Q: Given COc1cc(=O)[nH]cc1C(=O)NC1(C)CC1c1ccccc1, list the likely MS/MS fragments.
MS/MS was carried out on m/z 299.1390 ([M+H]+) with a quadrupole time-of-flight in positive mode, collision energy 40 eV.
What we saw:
[91.0550,46](C7H7+)  [108.0455,41](C6H6NO+)  [124.0403,40](C6H6NO2+)  [126.0556,21](C6H8NO2+)  [137.0356,28](C6H5N2O2+)  [146.0971,16](C10H12N+)  [152.0361,100](C7H6NO3+)  [169.0623,18](C7H9N2O3+)
